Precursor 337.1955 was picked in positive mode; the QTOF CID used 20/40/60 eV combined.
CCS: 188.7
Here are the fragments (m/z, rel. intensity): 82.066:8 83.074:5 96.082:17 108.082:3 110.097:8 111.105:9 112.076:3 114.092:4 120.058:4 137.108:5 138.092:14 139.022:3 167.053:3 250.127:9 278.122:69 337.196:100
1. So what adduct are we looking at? [M+H]+
2. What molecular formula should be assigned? C18H28N2O2S
3. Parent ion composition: C18H29N2O2S+
4. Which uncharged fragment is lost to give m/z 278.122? C3H9N
5. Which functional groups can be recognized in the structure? amide; tertiary amine; thioether; benzene ring; piperidine
6. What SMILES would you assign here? CSc1ccc(OCCN2CCC(C(=O)NC(C)C)CC2)cc1
